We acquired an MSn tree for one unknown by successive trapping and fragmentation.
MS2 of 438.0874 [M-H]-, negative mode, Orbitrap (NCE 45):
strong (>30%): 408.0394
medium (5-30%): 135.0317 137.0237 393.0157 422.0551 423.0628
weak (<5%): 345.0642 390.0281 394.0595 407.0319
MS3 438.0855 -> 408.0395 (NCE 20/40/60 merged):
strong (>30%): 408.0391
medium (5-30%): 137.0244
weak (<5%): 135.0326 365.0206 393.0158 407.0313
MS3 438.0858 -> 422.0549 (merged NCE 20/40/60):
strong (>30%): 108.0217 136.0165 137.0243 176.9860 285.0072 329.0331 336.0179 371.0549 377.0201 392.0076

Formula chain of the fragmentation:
C22H17ClN3O5- -(C2H6)-> C20H11ClN3O5-
C22H17ClN3O5- -(CH4)-> C21H13ClN3O5-
{"formula": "C22H18ClN3O5", "name": "N-(4-chloro-3-[1,3]oxazolo[4,5-b]pyridin-2-ylphenyl)-3,4,5-trimethoxybenzamide", "smiles": "COc1cc(C(=O)Nc2ccc(Cl)c(-c3nc4ncccc4o3)c2)cc(OC)c1OC"}
